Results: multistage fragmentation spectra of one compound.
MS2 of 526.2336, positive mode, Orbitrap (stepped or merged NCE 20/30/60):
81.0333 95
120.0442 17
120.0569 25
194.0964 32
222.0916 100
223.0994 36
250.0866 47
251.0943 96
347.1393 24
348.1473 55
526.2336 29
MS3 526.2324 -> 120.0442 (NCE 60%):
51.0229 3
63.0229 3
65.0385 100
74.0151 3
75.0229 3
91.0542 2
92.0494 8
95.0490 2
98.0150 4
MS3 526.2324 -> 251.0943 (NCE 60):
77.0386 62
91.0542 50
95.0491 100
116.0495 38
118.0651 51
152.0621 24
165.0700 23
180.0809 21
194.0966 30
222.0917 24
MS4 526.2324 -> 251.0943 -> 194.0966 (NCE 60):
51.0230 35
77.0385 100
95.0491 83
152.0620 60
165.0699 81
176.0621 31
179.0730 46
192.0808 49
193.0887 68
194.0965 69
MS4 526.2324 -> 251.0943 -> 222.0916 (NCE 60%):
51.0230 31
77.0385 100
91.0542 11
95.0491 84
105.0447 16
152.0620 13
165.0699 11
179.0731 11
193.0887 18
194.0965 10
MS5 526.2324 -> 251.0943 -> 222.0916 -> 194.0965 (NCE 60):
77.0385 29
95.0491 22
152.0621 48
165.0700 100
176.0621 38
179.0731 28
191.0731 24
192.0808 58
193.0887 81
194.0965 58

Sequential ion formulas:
C31H32N3O5+ -(C24H26N2O4)-> C7H6NO+
C31H32N3O5+ -(C15H19N2O3)-> C16H13NO2+ -(C2HO2)-> C14H12N+
C31H32N3O5+ -(C15H19N2O3)-> C16H13NO2+ -(CHO)-> C15H12NO+ -(CO)-> C14H12N+
Adduct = [M+H]+
Formula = C31H31N3O5
Smiles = COc1ccc(C2Nc3ccccc3C(=O)N2Cc2ccco2)cc1COc1c(C)cc(NC(C)=O)cc1C
